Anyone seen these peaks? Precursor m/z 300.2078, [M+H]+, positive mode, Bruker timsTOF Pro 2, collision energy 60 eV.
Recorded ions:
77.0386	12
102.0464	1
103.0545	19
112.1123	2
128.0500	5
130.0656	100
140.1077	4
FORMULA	C18H25N3O
SMILES	CC1CC(C(=O)N(C)Cc2cc3ccccc3[nH]2)CCN1C
NAME	rac-(2R,4R)-N-[(1H-indol-2-yl)methyl]-N,1,2-trimethylpiperidine-4-carboxamide
